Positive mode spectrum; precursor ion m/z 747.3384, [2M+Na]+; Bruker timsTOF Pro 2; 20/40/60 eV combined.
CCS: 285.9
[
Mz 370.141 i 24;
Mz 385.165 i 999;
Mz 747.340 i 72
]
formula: C21H22N4O2
